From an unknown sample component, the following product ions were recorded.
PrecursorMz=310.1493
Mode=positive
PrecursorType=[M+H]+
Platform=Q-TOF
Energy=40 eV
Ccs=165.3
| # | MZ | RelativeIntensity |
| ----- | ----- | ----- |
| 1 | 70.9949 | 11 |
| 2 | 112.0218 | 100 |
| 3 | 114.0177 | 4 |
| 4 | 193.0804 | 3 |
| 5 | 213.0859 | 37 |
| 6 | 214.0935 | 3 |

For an [M+H]+ ion, the uncharged species has mass 310.1493 - 1.0073 = 309.1420 Da.
Exam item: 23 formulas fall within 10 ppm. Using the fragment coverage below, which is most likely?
C12H22F2N3O2P +0.8 ppm, 97%
C14H20FN5S -1.0 ppm, 97%
C11H18F3N5O2 +2.5 ppm, 100%
C11H21F2N5OS -4.7 ppm, 100%
C9H23N7OS2 +4.8 ppm, 95%
Fragments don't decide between C14H20FN5S and C11H18F3N5O2 here. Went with C14H20FN5S (-1.0 ppm, RDBE 7).
Candidate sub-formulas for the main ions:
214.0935 C10H15FN2S+, loss of C4H6N3
213.0859 C10H14FN2S+, loss of C4H7N3
193.0804 C10H13N2S+, loss of C4H8FN3
112.0218 C5H6NS+, loss of C9H15FN4
Conclusion: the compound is Cc1nc(CN2CC(F)CC2CNCc2cc[nH]n2)cs1, formula C14H20FN5S.
